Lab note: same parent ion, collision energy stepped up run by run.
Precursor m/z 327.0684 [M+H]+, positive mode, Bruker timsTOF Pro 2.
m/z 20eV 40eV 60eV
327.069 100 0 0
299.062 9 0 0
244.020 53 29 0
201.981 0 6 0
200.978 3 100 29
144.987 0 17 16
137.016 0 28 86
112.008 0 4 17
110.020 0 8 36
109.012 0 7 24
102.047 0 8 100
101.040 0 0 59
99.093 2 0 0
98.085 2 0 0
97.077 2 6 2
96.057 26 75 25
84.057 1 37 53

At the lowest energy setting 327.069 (C13H16ClN4O2S+) is the base peak; at the highest, 102.047 (C8H6+) is.
1. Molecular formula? C13H15ClN4O2S
2. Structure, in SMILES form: CN(Cc1cnnn1C)C1CS(=O)(=O)c2ccc(Cl)cc21
